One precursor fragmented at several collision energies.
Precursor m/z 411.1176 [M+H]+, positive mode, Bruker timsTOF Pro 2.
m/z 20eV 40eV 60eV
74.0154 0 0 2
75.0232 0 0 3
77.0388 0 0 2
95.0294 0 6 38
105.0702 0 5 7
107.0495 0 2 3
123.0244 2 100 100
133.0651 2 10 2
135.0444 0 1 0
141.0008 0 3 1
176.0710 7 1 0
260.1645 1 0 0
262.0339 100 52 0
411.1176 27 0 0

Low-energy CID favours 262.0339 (C13H9FNO2S+), whereas high-energy CID favours 123.0244 (C7H4FO+).
Question: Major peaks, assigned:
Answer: 262.0339 C13H9FNO2S+, 133.0651 C9H9O+, 123.0244 C7H4FO+, 95.0294 C6H4F+
Question: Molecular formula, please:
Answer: C22H19FN2O3S
Question: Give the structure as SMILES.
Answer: Cc1cc(NC(=O)c2cccc(F)c2)sc1C(=O)N1CCOc2ccccc2C1
